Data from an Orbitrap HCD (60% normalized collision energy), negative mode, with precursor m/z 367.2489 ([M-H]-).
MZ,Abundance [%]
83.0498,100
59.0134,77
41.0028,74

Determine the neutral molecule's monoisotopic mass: 368.2563
Possible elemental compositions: C21H36O5 (-0.3 ppm), C18H37FO6 (-3.4 ppm), C22H32N4O (-3.9 ppm); 14 CHNOPSFCl formulas within 5 ppm
Suggest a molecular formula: C21H36O5
Identify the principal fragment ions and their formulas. 83.0498 C5H7O-, 59.0134 C2H3O2-, 41.0028 C2HO-
Signature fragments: 59.0134 = acetate or sugar cross-ring ion
Can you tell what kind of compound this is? Lipids and lipid-like molecules > Fatty Acyls > Eicosanoids
Candidate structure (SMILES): CCCCCC(C)(O)C=CC1C(O)CC(O)C1CC=CCCCC(=O)O
Identify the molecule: Carboprost
